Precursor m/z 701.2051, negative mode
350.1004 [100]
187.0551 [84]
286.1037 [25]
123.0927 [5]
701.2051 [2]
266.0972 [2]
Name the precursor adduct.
[2M-H]-
Formula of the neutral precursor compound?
C13H19F2N3O4S
Assign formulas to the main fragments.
123.0927 C7H11N2-
Moieties:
carboxylic acid, sulfonamide, piperidine, pyrazole
Assigned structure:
CCn1nc(C)c(S(=O)(=O)N2CCC(C(=O)O)C(F)(F)C2)c1C
MS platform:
Bruker timsTOF Pro 2
CE:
20/40/60 eV combined
CCS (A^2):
237.1
